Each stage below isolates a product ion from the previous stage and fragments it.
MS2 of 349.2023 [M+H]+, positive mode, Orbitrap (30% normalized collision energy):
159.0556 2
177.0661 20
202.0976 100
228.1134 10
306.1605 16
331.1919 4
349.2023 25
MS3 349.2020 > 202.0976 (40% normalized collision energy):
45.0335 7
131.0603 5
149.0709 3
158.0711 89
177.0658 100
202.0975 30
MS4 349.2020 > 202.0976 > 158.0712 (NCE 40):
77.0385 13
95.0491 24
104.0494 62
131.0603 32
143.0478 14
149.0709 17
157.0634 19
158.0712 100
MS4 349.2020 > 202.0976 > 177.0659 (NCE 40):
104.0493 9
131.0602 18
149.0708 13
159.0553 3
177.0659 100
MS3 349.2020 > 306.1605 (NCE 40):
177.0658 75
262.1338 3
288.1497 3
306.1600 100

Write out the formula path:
C21H25N4O+ -(C10H13N)-> C11H12N3O+ -(C2H4O)-> C9H8N3+
C21H25N4O+ -(C2H5N)-> C19H20N3O+
FORMULA	C21H24N4O
SMILES	Cc1ccn2cc(C(=O)N3CCN(c4cccc(C)c4C)CC3)nc2c1
